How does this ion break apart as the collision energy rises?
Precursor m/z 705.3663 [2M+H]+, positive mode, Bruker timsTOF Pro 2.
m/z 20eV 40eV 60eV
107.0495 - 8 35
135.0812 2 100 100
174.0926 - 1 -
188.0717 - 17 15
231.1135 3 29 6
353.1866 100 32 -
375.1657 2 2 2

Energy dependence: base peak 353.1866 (C21H25N2O3+) at low CE -> 135.0812 (C9H11O+) at high CE.
Question: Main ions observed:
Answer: 353.1866 C21H25N2O3+, 231.1135 C13H15N2O2+, 188.0717 C11H10NO2+, 135.0812 C9H11O+, 107.0495 C7H7O+
Question: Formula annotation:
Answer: C21H24N2O3
Question: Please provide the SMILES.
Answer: CCOc1ccc(CN(C)C(=O)c2cccc(N3CCCC3=O)c2)cc1
